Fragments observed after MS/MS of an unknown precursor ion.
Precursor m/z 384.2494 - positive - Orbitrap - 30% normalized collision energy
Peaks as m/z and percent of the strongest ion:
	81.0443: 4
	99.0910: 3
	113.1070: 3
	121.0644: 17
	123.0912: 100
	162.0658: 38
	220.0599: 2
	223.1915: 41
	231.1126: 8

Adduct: [M+H]+
Neutral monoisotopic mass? 383.2434
Composition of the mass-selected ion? C20H30N7O+
Label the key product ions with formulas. 223.1915 C12H23N4+, 162.0658 C8H8N3O+, 123.0912 C7H11N2+, 99.0910 C5H11N2+, 81.0443 C4H5N2+
Identify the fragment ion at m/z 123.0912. C7H11N2+
Which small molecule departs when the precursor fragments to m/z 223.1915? C8H7N3O
Empirical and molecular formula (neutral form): C20H29N7O
Anyone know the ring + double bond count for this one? 10
What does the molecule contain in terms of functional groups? tertiary amine, urea, pyrazole
Translate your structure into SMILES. CCCn1cc(CN2CCCN(C(=O)Nc3ccc(C4CC4)nn3)CC2)cn1
